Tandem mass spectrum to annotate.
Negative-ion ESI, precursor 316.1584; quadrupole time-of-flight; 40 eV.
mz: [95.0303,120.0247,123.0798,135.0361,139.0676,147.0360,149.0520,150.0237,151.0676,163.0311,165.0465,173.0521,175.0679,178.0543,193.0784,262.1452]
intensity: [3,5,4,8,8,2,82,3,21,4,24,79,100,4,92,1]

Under [M-H]-, neutral M equals 316.1584 + 1.0073 = 317.1657 Da.
How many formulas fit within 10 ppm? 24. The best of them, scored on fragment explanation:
C15H27NO4S -1.3 ppm, 98%
C16H20FN5O +1.5 ppm, 100%
C14H25FN3O2P -3.7 ppm, 80%
Discriminating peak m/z 95.0303: C16H20FN5O explains as C6H4F-; C15H27NO4S has no candidate.
Most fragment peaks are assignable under C16H20FN5O, so it is kept (+1.5 ppm, RDBE 9).
Here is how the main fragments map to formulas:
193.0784 C10H10FN2O-, loss of C6H9N3
175.0679 C10H8FN2-, loss of C6H11N3O
173.0521 C10H6FN2-, loss of C6H13N3O
165.0465 C8H6FN2O-, loss of C8H13N3
149.0520 C8H6FN2-, loss of C8H13N3O
The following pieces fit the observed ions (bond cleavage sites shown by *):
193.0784 *N1CCC(=O)N(C)c2cc(F)ccc21
Structure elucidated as c1cc2c(cc1F)N(C)C(=O)CCN2Cc1n[nH]c(C(C)C)n1; its formula is C16H20FN5O.
